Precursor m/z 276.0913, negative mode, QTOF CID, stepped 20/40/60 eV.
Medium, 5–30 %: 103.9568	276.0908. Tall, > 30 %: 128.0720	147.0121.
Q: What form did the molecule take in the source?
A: [M-H]-
Q: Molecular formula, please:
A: C11H19NO5S
Q: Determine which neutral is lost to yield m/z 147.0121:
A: C6H11NO2
Q: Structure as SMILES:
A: CC(C)S(=O)(=O)CC(=O)NC1(C(=O)O)CCCC1
